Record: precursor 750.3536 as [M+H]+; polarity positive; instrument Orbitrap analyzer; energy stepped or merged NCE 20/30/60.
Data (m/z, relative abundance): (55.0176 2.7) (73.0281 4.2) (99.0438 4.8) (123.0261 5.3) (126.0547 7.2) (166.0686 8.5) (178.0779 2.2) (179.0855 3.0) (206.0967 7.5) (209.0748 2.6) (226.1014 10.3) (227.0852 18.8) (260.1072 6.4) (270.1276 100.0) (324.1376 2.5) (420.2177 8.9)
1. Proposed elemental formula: C39H51N5O8S
2. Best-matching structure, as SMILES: O=C(CCCCC1SCC2NC(=O)NC21)NCCOCCOCCOCCOCCC(=O)NCCC(=O)N1Cc2ccccc2C#Cc2ccccc21
3. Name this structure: DBCO-PEG4-Biotin
